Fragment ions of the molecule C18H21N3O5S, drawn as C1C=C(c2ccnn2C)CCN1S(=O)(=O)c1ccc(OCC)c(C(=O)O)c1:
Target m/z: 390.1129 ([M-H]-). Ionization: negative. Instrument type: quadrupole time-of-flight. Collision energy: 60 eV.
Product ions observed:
(77.0402,15)
(92.0270,74)
(93.0347,27)
(105.0342,12)
(108.0220,100)
(116.0509,10)
(121.0291,23)
(121.0659,11)
(131.0383,16)
(141.0023,33)
(155.9884,20)
(185.0270,9)
Ion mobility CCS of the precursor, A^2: 187.5
